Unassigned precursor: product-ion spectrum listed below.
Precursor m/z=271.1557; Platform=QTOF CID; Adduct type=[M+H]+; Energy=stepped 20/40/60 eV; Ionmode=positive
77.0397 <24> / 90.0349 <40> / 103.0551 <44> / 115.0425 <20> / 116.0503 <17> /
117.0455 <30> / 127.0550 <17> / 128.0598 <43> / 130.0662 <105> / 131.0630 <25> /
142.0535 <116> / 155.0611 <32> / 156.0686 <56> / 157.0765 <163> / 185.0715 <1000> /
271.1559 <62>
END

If [M+H]+ is correct, the neutral compound is 271.1557 - 1.0073 = 270.1484 Da.
Mass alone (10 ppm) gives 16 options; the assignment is C15H18N4O, error +1.3 ppm, RDBE 9.
Candidate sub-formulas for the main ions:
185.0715 C11H9N2O+, loss of C4H10N2
157.0765 C10H9N2+, loss of C5H10N2O
156.0686 C10H8N2+, loss of C5H11N2O
142.0535 C9H6N2+, loss of C6H13N2O
130.0662 C9H8N+, loss of C6H11N3O
The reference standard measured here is (3R)-1-[4-(4-methyl-1H-pyrazol-1-yl)benzoyl]pyrrolidin-3-amine, C15H18N4O, Cc1cnn(-c2ccc(C(=O)N3CCC(N)C3)cc2)c1.
Mirror-image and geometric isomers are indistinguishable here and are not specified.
